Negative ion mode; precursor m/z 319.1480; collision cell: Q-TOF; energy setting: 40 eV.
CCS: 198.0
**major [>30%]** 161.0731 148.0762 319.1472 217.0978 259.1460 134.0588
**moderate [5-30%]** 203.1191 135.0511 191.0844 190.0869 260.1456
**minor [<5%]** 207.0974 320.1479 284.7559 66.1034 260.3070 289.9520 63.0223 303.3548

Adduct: [M-H]-
Candidate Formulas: C17H24N2O2S (-1.8 ppm), C12H19F3N6O (-6.1 ppm), C14H25ClF4O (+7.1 ppm), C12H22ClFN6O (+7.8 ppm); 36 CHNOPSFCl formulas within 10 ppm
Formula: C17H24N2O2S
Precursor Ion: C17H23N2O2S-
Fragments: 259.1460 C15H19N2O2-; 217.0978 C12H13N2O2-; 203.1191 C12H15N2O-; 161.0731 C9H9N2O-; 148.0762 C9H10NO-
Smiles: CCC(=O)Nc1cccc(C(=O)N2CCSC(C(C)C)C2)c1
